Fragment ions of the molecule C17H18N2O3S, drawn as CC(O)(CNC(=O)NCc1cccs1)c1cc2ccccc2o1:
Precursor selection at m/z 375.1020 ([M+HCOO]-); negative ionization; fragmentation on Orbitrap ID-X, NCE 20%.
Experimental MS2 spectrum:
High [> 30 %]: 44.9976 211.0537 285.1056 329.0956. Mid [5–30 %]: 216.0656. Low [≤ 5 %]: 98.0241.
